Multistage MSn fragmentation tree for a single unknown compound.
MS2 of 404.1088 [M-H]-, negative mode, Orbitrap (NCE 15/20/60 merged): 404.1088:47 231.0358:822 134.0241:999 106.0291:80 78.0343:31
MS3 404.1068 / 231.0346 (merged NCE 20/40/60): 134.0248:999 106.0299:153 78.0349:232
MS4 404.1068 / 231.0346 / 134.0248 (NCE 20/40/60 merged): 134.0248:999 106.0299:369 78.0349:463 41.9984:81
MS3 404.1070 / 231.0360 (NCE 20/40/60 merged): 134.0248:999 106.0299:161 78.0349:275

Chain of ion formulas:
C22H18N3O3S-, minus C10H9N2O gives C12H9NO2S-, minus C5H5S gives C7H4NO2-
formula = C22H19N3O3S
smiles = Cc1ccccc1-c1nnc(COc2ccc(NC(=O)Cc3cccs3)cc2)o1
name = N-(4-{[5-(2-METHYLPHENYL)-1,3,4-OXADIAZOL-2-YL]METHOXY}PHENYL)-2-(THIOPHEN-2-YL)ACETAMIDE
